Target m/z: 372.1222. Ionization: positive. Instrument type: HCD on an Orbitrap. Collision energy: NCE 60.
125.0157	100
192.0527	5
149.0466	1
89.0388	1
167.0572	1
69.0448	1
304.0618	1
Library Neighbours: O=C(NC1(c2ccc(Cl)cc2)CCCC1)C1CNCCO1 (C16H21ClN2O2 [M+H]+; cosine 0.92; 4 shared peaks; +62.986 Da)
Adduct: [M+H]+
Neutral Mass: 371.1149
Formula: C18H18ClN5O2
Precursor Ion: C18H19ClN5O2+
Fragments: 125.0157 C7H6Cl+
Smiles: O=c1[nH]c2nc(NCc3ccccc3Cl)ncc2c(=O)n1C1CCCC1
